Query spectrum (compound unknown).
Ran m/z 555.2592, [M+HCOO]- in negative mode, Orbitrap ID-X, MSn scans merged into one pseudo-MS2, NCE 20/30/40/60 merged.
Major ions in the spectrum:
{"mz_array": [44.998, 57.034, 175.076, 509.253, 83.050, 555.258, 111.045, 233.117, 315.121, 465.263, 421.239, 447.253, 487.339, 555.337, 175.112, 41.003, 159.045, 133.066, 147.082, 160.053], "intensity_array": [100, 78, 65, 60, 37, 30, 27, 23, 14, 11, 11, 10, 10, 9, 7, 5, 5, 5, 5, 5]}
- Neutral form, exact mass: 510.2618
- What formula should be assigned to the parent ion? C31H39O9-
- Peak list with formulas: 509.253 C30H37O7-; 175.076 C11H11O2-; 83.050 C5H7O-; 57.034 C3H5O-; 44.998 CHO2-
- Peak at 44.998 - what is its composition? CHO2-
- What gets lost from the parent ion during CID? CH2O2 (formic acid from the adduct) to 509.253
- Give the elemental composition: C30H38O7
- Unsaturation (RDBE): 12
- Name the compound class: Prenol lipids
- Pathway/superclass/class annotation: Terpenoids; Sesquiterpenoids; Pseudoguaiane sesquiterpenoids
- Which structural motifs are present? lactone; ketone; alcohol
- Write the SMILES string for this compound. CC(=O)C1=CC2(O)C(C)CC3OC(=O)C(=C)C3CC2CC12C(=O)OC1CC(C)C(CCC(C)=O)=CCC12
- What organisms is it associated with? Xanthium strumarium, Xanthium pungens
